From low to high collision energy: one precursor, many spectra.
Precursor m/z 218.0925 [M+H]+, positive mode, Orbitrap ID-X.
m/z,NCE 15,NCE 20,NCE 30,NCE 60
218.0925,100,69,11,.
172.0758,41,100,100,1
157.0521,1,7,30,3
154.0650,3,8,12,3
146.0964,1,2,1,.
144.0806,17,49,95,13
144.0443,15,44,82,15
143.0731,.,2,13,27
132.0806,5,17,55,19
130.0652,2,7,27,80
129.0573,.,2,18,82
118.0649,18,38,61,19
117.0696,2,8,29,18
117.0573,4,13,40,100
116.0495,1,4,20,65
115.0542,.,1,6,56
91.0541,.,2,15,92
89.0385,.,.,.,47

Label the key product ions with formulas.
91.0541 C7H7+, 89.0385 C7H5+
Candidate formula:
C11H11N3O2
In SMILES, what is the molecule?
CCc1ccccc1-n1cc(C(=O)O)nn1
